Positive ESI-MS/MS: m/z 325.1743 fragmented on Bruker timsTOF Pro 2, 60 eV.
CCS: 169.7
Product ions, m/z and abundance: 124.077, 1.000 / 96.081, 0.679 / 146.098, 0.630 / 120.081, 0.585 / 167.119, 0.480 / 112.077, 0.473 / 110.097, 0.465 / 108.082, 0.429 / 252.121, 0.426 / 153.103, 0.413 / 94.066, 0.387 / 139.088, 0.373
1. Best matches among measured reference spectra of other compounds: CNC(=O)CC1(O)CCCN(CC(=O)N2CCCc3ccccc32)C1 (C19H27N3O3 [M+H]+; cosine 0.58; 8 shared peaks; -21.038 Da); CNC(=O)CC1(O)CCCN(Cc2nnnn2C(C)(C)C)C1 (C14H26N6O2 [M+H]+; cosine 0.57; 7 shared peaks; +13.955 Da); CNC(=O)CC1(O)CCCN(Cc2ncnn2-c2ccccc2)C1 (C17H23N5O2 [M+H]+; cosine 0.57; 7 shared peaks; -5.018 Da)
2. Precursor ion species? [M+H]+
3. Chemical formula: C14H23F3N2O3
4. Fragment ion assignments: 252.121 C11H17F3NO2+; 112.077 C6H10NO+; 110.097 C7H12N+; 96.081 C6H10N+; 94.066 C6H8N+
5. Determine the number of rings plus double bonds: 3
6. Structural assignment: CN1CCC2(CCN(CC(O)COCC(F)(F)F)CC2)C1=O
7. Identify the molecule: 8-[2-hydroxy-3-(2,2,2-trifluoroethoxy)propyl]-2-methyl-2,8-diazaspiro[4.5]decan-1-one
